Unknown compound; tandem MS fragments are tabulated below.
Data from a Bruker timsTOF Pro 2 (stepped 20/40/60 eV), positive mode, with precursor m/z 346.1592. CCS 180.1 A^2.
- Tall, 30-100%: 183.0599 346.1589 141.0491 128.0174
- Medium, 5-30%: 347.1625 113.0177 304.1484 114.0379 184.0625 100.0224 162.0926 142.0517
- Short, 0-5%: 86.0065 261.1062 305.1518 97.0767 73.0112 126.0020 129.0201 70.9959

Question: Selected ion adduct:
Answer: [M+H]+
Question: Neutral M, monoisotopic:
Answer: 345.1511
Question: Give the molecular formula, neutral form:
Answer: C18H23N3O2S
Question: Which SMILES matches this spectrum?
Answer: CCN(C(C)=O)c1nc(CN2CCOc3ccc(C)cc3C2)cs1
